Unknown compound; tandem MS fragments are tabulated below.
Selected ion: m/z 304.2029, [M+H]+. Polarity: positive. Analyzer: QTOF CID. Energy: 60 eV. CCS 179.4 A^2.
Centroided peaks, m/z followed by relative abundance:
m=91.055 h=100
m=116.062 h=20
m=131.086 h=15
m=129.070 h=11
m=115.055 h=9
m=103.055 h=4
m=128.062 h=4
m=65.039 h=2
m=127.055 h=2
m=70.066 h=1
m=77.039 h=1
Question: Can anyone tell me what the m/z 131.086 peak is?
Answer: C10H11+
Question: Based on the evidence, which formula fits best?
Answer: C17H25N3O2
Question: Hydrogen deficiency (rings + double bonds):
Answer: 7
Question: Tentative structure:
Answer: C(C(N)=O)C(C)(C)NCC(=O)NC(c1ccccc1)C1CC1
